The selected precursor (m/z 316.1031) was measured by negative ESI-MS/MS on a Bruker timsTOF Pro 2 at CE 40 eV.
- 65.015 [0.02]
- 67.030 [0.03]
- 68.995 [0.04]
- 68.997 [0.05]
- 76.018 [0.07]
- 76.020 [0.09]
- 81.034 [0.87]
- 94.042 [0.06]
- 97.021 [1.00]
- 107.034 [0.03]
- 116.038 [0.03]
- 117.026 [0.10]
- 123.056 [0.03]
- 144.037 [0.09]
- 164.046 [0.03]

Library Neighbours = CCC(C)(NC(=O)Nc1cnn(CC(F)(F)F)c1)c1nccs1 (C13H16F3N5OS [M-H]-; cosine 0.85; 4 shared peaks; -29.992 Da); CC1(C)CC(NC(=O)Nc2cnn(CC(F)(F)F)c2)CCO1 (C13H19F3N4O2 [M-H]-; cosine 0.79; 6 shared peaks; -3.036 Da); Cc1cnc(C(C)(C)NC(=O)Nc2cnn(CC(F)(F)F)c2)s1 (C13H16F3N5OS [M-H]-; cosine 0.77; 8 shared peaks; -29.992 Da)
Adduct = [M-H]-
Candidate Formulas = C12H14F3N5O2 (+1.3 ppm), C9H21ClFN5O2S (+4.8 ppm), C11H18F3NO6 (+5.5 ppm), C12H17F2N5OS (-5.7 ppm), C10H20FNO9 (-5.8 ppm); 47 CHNOPSFCl formulas within 10 ppm
Formula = C12H14F3N5O2
Precursor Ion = C12H13F3N5O2-
Fragments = 144.037 C5H4F2N3-; 81.034 C5H5O-; 76.018 C5H2N-
Groups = urea; pyrazole; trifluoromethyl
Smiles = c1(NC(=O)NCc2c(C)noc2C)cnn(CC(F)(F)F)c1
Name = 3-[(3,5-dimethyl-1,2-oxazol-4-yl)methyl]-1-[1-(2,2,2-trifluoroethyl)-1H-pyrazol-4-yl]urea
